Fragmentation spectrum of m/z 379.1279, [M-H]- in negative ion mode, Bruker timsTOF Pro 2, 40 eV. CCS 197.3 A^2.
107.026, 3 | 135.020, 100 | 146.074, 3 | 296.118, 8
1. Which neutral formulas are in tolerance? C19H19F3N2O3 (+1.1 ppm), C12H27F2N2O5PS (+1.4 ppm), C14H23ClF2N6S (-2.6 ppm); 126 CHNOPSFCl formulas within 10 ppm
2. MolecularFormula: C19H19F3N2O3
3. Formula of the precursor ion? C19H18F3N2O3-
4. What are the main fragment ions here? 296.118 C17H16N2O3-; 135.020 C6H3N2O2-
5. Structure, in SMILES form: COc1cc(C2(C(=O)Nc3ccc(OCC(F)(F)F)nc3)CC2)ccc1C
